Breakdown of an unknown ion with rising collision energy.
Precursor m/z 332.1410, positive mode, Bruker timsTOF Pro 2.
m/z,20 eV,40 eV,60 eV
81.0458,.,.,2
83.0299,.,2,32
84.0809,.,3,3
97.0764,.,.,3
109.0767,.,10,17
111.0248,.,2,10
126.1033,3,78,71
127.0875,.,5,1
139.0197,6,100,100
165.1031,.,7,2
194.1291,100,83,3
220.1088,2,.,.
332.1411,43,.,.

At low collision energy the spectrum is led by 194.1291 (C10H16N3O+); at high energy, 139.0197 (C7H4FO2+) takes over.
{"adduct": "[M+H]+", "fragments": "194.1291 C10H16N3O+; 139.0197 C7H4FO2+; 126.1033 C6H12N3+; 111.0248 C6H4FO+; 83.0299 C5H4F+", "formula": "C17H18FN3O3", "smiles": "o1nc(C2CCCN(C(=O)c3c(O)cccc3F)C2)nc1C1CC1"}
